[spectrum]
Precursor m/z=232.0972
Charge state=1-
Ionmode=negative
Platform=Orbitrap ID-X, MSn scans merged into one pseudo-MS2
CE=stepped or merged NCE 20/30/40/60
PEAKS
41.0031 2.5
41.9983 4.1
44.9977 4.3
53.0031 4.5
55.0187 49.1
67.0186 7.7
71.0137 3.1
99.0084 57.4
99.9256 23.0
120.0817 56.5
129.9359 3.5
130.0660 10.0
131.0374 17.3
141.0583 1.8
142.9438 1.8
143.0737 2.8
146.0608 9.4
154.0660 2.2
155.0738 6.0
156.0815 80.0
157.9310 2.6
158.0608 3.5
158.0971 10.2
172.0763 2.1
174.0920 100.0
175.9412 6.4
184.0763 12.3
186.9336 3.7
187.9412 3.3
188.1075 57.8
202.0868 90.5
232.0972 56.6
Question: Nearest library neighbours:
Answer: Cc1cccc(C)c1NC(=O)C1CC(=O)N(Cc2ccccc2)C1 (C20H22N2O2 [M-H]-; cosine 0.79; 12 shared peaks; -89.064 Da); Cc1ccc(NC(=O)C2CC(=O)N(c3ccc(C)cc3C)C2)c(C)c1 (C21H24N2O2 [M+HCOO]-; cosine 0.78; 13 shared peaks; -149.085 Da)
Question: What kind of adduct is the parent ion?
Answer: [M-H]-
Question: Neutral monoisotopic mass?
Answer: 233.1052
Question: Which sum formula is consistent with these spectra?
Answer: C13H15NO3
Question: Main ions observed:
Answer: 202.0868 C12H12NO2-; 188.1075 C12H14NO-; 174.0920 C11H12NO-; 156.0815 C11H10N-; 131.0374 C8H5NO-; 120.0817 C8H10N-; 99.0084 C4H3O3-; 55.0187 C3H3O-
Question: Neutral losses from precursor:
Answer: CH2O (formaldehyde) to 202.0868; CO2 (carbon dioxide) to 188.1075
Question: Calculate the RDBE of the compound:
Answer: 7
Question: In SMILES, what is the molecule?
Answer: Cc1cccc(N2CC(C(=O)O)CC2=O)c1C
